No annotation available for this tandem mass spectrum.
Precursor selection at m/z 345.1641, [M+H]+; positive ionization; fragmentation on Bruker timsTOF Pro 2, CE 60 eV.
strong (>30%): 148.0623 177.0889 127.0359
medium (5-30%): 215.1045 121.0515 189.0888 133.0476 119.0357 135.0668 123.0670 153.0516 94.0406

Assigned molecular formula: C17H18F2N6
Deduced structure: Cn1ncc2c(N)nc(N3CCC(Cc4ccc(F)c(F)c4)C3)nc21
